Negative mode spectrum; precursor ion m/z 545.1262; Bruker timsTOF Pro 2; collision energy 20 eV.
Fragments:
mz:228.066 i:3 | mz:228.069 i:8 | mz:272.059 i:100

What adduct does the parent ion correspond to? [2M-H]-
Exact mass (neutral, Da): 273.0671
Which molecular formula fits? C11H15NO5S
Determine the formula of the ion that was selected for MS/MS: C22H29N2O10S2-
Which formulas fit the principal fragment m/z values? 272.059 C11H14NO5S-; 228.069 C10H14NO3S-
Translate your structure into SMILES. C1C(C(=O)O)CC(C)CN1S(=O)(=O)c1ccoc1
